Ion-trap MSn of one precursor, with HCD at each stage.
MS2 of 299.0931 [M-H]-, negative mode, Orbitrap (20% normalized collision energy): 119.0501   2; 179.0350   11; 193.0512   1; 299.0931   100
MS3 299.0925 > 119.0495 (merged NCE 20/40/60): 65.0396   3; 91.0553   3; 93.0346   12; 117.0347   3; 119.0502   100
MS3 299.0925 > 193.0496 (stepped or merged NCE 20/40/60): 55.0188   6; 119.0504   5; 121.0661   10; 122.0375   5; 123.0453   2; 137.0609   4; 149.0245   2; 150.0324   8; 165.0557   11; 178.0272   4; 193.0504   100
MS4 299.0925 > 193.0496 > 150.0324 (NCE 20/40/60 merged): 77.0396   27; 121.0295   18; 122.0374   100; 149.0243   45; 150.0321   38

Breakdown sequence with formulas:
C17H15O5- -(C9H8O4)-> C8H7O-
C17H15O5- -(C7H6O)-> C10H9O4- -(C2H3O)-> C8H6O3-
Formula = C17H16O5
Class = Phenylpropanoids and polyketides > Flavonoids > Flavans
Np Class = Shikimates and Phenylpropanoids > Flavonoids > Flavanones
Smiles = Cc1c(O)c(C)c2c(c1O)C(=O)CC(c1ccc(O)cc1)O2
Name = Farrerol
Reported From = Rhododendron dauricum, Rhododendron farrerae, Bauhinia glauca, Rhododendron spinuliferum and 1 more
